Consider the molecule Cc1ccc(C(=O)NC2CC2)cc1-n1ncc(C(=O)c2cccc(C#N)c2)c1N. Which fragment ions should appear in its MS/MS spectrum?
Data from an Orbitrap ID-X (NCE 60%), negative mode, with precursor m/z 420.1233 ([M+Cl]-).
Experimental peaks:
65.0141 (0.18) = C3HN2-
65.9981 (0.14)
169.0405 (0.11) = C10H5N2O-
193.0515 (0.82) = C11H5N4-
194.0356 (1.00) = C11H4N3O-
211.0622 (0.43) = C11H7N4O-
281.0827 (0.11) = C18H9N4-
350.1042 (0.32) = C21H12N5O-
